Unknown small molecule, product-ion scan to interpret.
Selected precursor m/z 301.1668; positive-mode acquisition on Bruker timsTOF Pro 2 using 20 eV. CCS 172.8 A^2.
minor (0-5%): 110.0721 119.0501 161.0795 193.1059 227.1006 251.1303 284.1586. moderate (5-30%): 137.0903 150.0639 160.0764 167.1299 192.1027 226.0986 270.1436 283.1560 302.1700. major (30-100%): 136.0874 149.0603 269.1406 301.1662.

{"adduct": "[M+H]+", "neutral_mass": "300.1586", "precursor_ion": "C16H21N4O2+", "fragments": "269.1406 C15H17N4O+, 149.0603 C9H9O2+, 136.0874 C7H10N3+", "neutral_losses": "CH4O (methanol) to 269.1406", "formula": "C16H20N4O2", "rdbe": "9", "groups": "amide, methoxy, benzene ring", "name": "2-(methoxymethyl)-N-{2-[(6-methylpyridazin-3-yl)amino]ethyl}benzamide", "smiles": "COCc1ccccc1C(=O)NCCNc1ccc(C)nn1"}
